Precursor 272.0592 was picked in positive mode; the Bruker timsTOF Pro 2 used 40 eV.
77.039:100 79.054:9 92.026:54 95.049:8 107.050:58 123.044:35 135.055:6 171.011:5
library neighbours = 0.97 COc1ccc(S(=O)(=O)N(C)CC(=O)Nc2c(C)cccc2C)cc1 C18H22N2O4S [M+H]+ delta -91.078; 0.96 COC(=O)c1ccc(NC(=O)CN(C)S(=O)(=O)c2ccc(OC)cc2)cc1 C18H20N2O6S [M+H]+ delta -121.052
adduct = [M+H]+
formula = C11H13NO5S
precursor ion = C11H14NO5S+
diagnostic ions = 77.039 = phenyl
smiles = OC(=O)C1CN(S(=O)(=O)c2ccc(OC)cc2)C1
